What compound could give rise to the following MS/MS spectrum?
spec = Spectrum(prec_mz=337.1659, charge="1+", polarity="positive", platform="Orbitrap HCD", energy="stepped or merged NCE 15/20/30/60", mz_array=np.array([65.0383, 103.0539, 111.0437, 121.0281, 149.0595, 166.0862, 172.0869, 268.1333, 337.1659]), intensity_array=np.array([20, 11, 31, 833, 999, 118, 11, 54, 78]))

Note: [M+H]+ assumed; M = 337.1659 - 1.0073 = 336.1586 Da.
Accurate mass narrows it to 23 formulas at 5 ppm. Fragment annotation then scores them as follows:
C19H20N4O2 0.0 ppm, 100%
C9H18F2N10O2 +1.2 ppm, 100%
C14H21ClN8 +2.5 ppm, 100%
C16H21FN4O3 -3.4 ppm, 100%
Fragment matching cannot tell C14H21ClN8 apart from C19H20N4O2; the correct formula is C19H20N4O2 (0.0 ppm, RDBE 12).
Major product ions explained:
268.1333 C17H18NO2+, loss of C2H3N3
166.0862 C9H12NO2+, loss of C10H9N3
149.0595 C9H9O2+, loss of C10H12N4
121.0281 C7H5O2+, loss of C12H16N4
Fragment-to-structure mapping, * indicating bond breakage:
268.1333 *CC(NC(=O)c1ccc(OCC)cc1)c1ccccc1
166.0862 *NC(=O)c1ccc(OCC)cc1
149.0595 *C(=O)c1ccc(OCC)cc1
121.0281 *Oc1ccc(C(*)=O)cc1
Annotation: CCOc1ccc(C(=O)NC(Cn2nccn2)c2ccccc2)cc1, C19H20N4O2
